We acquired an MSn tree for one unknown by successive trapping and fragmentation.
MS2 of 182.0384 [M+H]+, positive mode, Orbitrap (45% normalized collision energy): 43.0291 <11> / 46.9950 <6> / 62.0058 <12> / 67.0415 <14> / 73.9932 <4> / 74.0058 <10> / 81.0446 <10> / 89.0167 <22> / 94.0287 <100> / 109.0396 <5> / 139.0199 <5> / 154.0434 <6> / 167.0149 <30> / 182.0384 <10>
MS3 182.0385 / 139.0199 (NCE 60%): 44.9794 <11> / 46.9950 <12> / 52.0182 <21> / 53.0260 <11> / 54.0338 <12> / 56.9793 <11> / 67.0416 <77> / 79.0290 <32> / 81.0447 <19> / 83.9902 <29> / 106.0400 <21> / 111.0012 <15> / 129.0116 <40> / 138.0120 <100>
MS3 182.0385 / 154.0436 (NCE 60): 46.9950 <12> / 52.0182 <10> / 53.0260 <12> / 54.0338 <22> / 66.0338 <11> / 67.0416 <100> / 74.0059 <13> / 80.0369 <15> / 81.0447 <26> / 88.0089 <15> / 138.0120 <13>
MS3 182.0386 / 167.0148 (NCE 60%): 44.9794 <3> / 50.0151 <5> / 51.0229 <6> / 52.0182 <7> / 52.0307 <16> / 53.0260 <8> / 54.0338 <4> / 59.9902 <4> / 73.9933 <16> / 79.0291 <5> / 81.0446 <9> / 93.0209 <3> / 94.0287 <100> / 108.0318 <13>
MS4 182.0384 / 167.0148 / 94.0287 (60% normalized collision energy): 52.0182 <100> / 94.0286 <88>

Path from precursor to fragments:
C7H8N3OS+, minus C2H3O gives C5H5N3S+
C7H8N3OS+, minus CO gives C6H8N3S+
C7H8N3OS+, minus CH3 gives C6H5N3OS+
{"formula": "C7H7N3OS", "smiles": "CSc1n[nH]c(-c2ccco2)n1"}
